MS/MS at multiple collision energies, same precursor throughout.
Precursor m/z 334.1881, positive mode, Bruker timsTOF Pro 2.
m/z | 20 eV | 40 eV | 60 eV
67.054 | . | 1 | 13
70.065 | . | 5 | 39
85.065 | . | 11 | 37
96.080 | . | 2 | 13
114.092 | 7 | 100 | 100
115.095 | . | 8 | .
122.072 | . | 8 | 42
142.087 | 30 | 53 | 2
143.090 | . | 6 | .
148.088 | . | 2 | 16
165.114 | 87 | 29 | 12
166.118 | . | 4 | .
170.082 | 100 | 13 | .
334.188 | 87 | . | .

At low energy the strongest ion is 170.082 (C8H12NO3+), but at high energy 114.092 (C6H12NO+) outgrows it.
Ionization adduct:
[M+H]+
Major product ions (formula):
170.082 C8H12NO3+; 165.114 C8H13N4+; 148.088 C8H10N3+; 142.087 C7H12NO2+; 122.072 C6H8N3+; 114.092 C6H12NO+; 96.080 C6H10N+; 85.065 C5H9O+
Neutral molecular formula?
C16H23N5O3
Tentative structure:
O=C(CN1CCCCC(O)C1=O)N1CCN(c2cccnn2)CC1
